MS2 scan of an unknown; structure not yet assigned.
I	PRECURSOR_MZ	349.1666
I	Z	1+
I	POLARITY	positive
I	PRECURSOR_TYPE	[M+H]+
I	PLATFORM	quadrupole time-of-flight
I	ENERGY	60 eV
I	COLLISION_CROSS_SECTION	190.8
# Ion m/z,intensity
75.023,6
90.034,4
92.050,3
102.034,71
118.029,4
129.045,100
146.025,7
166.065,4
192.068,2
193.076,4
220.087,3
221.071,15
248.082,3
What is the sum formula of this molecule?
C20H20N4O2
State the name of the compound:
N-[3-(diethylcarbamoyl)phenyl]quinoxaline-2-carboxamide
Translate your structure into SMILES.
CCN(CC)C(=O)c1cccc(NC(=O)c2cnc3ccccc3n2)c1
